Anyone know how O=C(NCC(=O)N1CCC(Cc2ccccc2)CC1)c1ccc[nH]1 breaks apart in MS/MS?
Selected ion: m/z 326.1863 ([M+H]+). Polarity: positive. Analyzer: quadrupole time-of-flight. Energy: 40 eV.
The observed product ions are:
mz,intensity
91.0544,71
94.0289,302
117.0700,43
123.0553,29
174.1278,26
176.1439,999
233.1650,86
CCS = 185.8
